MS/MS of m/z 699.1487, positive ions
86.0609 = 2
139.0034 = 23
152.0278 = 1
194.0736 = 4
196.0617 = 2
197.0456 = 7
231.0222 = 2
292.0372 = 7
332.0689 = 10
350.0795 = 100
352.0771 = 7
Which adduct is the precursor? [2M+H]+. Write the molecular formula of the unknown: C17H16ClNO5. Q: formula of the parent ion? C34H33Cl2N2O10+. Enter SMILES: CC1COC(c2cccc(Cl)c2)CN1C(=O)c1cc(C(=O)O)co1. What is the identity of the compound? 5-[2-(3-chlorophenyl)-5-methylmorpholine-4-carbonyl]furan-3-carboxylic acid. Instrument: Bruker timsTOF Pro 2. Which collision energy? 20/40/60 eV combined. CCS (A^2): 243.8.
